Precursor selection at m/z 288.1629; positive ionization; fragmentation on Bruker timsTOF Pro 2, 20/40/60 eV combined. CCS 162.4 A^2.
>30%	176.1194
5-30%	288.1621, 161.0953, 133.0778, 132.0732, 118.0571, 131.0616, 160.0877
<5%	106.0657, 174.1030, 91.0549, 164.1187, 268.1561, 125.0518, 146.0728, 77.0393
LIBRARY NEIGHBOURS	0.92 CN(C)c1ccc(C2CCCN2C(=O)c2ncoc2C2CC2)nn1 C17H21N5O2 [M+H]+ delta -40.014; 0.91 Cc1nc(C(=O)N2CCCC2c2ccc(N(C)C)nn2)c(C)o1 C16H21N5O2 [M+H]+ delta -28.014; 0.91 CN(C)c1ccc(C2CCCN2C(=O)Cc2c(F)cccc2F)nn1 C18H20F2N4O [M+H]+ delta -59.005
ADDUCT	[M+H]+
CANDIDATE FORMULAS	C12H19F2N5O (-0.5 ppm), C15H18FN5 (+3.5 ppm), C10H24F2N3O2P (-6.3 ppm), C11H24ClF2N3O (-6.9 ppm); 13 CHNOPSFCl formulas within 10 ppm
FORMULA	C15H18FN5
FRAGMENTS	268.1561 C15H18N5+, 176.1194 C10H14N3+, 174.1030 C10H12N3+, 164.1187 C9H14N3+, 161.0953 C9H11N3+, 160.0877 C9H10N3+, 133.0778 C8H9N2+, 131.0616 C8H7N2+
NEUTRAL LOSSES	FH (hydrogen fluoride) to 268.1561
RDBE	9
SMILES	CN(C)c1ccc(C2CCCN2c2ncccc2F)nn1
